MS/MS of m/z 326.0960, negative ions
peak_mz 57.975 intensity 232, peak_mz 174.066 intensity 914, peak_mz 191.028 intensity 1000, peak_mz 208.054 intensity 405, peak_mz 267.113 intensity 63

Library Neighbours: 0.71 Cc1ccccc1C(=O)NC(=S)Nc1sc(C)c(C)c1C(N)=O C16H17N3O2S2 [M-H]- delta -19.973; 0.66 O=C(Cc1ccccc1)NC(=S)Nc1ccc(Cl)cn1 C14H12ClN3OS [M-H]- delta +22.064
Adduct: [M-H]-
Neutral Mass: 327.1041
Formula: C17H17N3O2S
Fragments: 208.054 C9H10N3OS-; 191.028 C9H7N2OS-; 57.975 CNS-
Groups: amide; aniline nitrogen; benzene ring
Smiles: CC(=O)Nc1cccc(NC(=S)NC(=O)Cc2ccccc2)c1
Instrument: Orbitrap ID-X
Collision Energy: 20% (normalized)
